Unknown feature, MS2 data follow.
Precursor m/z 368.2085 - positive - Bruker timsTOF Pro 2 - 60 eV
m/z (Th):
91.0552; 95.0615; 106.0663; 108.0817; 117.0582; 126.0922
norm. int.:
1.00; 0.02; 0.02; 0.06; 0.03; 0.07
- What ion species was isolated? [M+H]+
- Which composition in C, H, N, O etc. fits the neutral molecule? C20H25N5O2
- SMILES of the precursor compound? COC1(c2nc(Cc3ccccc3)no2)CCN(CCn2cccn2)CC1
